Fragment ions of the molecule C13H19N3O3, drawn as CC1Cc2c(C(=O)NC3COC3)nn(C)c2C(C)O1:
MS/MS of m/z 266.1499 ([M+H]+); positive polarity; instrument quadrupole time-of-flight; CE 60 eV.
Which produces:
large [> 30 %]: 149.072	148.088 | medium [5–30 %]: 122.072	105.045	80.050	120.057	94.066	133.064	81.045	119.061	106.053	77.039	146.072	93.058	107.061	93.045
CCS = 162.3
